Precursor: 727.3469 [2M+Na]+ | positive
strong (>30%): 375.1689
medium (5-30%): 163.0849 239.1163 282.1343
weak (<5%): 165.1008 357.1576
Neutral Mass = 352.1787
Formula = C21H24N2O3
Precursor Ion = C42H48N4NaO6+
Fragments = 375.1689 C21H24N2NaO3+, 357.1576 C21H22N2NaO2+, 239.1163 C13H16N2NaO+, 165.1008 C7H14N2NaO+, 163.0849 C7H12N2NaO+
Groups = amide, benzene ring, piperidine
Smiles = NC(=O)CC1CCN(C(=O)C(Oc2ccccc2)c2ccccc2)CC1
Instrument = Bruker timsTOF Pro 2
Collision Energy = 20/40/60 eV combined
Ccs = 267.6
